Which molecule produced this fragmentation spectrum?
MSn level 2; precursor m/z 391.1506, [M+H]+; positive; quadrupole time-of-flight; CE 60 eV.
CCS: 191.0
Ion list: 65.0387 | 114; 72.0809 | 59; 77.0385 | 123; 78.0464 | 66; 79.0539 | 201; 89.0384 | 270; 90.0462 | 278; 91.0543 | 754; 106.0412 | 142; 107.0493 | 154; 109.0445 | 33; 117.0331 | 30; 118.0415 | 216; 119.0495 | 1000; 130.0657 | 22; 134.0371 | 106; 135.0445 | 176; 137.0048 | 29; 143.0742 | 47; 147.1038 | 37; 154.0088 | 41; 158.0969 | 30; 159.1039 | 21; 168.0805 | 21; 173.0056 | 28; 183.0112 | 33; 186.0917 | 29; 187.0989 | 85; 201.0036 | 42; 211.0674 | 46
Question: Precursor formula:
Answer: C17H25F2N2O4S+
Question: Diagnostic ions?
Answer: 77.0385 = phenyl
Question: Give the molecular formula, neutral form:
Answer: C17H24F2N2O4S
Question: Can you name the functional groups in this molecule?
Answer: amide, sulfonamide, benzene ring, pyrrolidine
Question: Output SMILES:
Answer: CCN(CC)S(=O)(=O)c1ccc(C)c(C(=O)N2CCC(OC(F)F)C2)c1
